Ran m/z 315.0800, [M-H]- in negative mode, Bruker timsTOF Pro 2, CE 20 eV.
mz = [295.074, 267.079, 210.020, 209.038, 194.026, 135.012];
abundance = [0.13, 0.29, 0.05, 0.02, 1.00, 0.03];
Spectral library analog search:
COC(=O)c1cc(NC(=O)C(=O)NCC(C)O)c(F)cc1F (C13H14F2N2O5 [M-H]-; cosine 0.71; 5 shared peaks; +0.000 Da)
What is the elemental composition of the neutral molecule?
C13H14F2N2O5
Any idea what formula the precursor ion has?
C13H13F2N2O5-
Q: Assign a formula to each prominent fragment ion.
295.074 C13H12FN2O5-; 267.079 C12H12FN2O4-; 194.026 C9H5FNO3-
Structure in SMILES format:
COC(=O)c1cc(NC(=O)C(=O)NCCCO)c(F)cc1F
